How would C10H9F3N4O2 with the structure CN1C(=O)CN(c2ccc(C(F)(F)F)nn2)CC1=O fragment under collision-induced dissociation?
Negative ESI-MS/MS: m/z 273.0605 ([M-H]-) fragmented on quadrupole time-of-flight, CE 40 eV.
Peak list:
# dominant [>30%]
201.0175
# intermediate [5-30%]
148.0304 [C7H3FN3-], 125.0361 [C5H5N2O2-]
CCS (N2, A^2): 177.8
